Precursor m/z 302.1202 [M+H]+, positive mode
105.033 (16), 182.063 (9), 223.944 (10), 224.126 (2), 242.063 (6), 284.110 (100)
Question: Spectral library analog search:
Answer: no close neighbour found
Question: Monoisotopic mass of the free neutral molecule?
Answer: 301.1136
Question: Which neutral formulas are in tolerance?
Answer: C9H23N3O4S2 (-0.2 ppm), C7H17F2N7O2S (-1.1 ppm), C14H17F2NO4 (+1.2 ppm), C10H22ClFN3O2P (+2.3 ppm), C17H19NO2S (-2.4 ppm); 19 CHNOPSFCl formulas within 5 ppm
Question: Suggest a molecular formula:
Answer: C17H19NO2S
Question: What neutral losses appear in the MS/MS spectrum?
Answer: H2O (water) to 284.110
Question: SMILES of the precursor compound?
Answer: c1(C(O)CC(=O)c2ccccc2)cccn(C(C)C)c1=S
Question: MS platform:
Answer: Orbitrap ID-X
Question: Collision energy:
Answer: 15% (normalized)
